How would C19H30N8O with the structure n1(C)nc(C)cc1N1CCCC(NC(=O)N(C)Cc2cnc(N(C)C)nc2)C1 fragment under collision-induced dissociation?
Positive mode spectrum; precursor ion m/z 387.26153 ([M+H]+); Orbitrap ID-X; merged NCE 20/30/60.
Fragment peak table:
107.06043:21[C6H7N2+] 109.07608:47[C6H9N2+] 110.07133:24[C5H8N3+] 119.06045:23[C7H7N2+] 124.08696:26[C6H10N3+] 128.10668:21 136.08678:999[C7H10N3+] 150.10260:22[C8H12N3+] 178.13399:62[C10H16N3+] 206.11617:21[C10H14N4O+] 221.13983:284[C11H17N4O+] 387.26157:32[C19H31N8O+]
